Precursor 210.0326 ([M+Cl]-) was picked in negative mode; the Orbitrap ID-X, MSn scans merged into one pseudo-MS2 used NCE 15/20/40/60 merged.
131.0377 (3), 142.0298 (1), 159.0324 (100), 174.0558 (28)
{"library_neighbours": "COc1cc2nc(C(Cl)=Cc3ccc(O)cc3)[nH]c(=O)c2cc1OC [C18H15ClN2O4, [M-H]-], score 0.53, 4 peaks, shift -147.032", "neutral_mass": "175.0633", "candidate_formulas": "C10H9NO2 (-0.7 ppm), C5H10ClN5 (+4.1 ppm)", "formula": "C10H9NO2", "fragments": "174.0558 C10H8NO2-, 159.0324 C9H5NO2-", "groups": "methoxy, benzene ring, pyridine", "smiles": "COc1c[nH]c(=O)c2ccccc12", "name": "4-methoxy-2h-isoquinolin-1-one"}
